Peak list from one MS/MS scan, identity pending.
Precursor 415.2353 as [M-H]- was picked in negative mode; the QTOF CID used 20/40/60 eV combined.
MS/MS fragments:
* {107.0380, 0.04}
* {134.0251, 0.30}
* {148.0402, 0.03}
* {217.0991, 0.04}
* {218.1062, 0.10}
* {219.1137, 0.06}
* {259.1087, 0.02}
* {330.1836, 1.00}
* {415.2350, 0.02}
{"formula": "C22H32N4O4", "smiles": "C1CC(C(=O)Nc2cccc(OCC(=O)N3CCCC3)c2)CN(C(=O)NC(C)C)C1"}
